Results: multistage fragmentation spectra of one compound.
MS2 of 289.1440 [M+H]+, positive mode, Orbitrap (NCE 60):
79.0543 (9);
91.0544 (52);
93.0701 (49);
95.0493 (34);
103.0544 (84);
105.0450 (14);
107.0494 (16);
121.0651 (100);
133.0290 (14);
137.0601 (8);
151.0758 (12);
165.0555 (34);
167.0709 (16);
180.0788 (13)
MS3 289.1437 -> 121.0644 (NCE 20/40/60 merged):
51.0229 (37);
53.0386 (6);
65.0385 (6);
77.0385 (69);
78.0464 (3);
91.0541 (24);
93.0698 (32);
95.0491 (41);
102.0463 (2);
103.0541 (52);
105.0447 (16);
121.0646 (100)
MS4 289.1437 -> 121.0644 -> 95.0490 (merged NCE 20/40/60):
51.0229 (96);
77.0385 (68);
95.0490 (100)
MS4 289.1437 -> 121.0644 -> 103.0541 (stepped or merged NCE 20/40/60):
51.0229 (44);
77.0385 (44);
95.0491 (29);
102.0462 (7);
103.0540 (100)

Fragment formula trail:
C17H21O4+ -(C9H12O3)-> C8H9O+ -(C2H2)-> C6H7O+
C17H21O4+ -(C9H12O3)-> C8H9O+ -(H2O)-> C8H7+
- Which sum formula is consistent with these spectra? C17H20O4
- What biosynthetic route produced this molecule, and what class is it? Shikimates and Phenylpropanoids; Stilbenoids
- Deduced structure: COc1cc(CCc2ccccc2O)cc(OC)c1OC
- What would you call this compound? Batatasin V
- Anyone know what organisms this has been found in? Empetrum nigrum, Dioscorea preussii and 1 more
